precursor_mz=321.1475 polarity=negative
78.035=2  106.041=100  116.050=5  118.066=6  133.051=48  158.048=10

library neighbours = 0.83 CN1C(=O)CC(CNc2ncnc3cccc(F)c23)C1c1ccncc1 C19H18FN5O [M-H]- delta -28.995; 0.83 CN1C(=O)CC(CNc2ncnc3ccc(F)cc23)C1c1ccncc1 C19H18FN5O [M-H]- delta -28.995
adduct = [M-H]-
formula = C17H18N6O
fragments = 133.051 C6H5N4-, 118.066 C8H8N-, 116.050 C8H6N-, 106.041 C5H4N3-
smiles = Cc1cc(C#N)nc(NCC2CC(=O)N(C)C2c2ccncc2)n1
instrument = Bruker timsTOF Pro 2
collision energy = 60 eV
ccs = 180.4
